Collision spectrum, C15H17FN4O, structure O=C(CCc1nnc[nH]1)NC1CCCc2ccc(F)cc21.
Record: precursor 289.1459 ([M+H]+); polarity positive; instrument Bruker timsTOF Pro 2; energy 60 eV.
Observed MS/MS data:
-----
(83.0297, 6)
(96.0560, 24) (C4H6N3+)
(109.0451, 100) (C7H6F+)
(124.0512, 4) (C5H6N3O+)
(127.0545, 3) (C10H7+)
(128.0620, 5)
(129.0701, 5) (C10H9+)
(133.0452, 8) (C9H6F+)
(134.0529, 16) (C9H7F+)
(147.0607, 6) (C10H8F+)
(149.0765, 15) (C10H10F+)
-----
CCS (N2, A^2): 173.6
